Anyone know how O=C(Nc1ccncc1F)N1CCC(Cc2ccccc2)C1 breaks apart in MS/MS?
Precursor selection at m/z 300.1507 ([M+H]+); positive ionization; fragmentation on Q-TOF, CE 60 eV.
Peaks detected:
**HIGH (above 30% of base peak)** 91.0549; 139.0307; 117.0704; 115.0546
**MID (5-30%)** 128.0624; 105.0705; 130.0782; 129.0693
**LOW (below 5%)** 114.0358; 96.0252; 127.0546; 84.0253; 143.0858; 103.0546; 145.1014; 119.0250
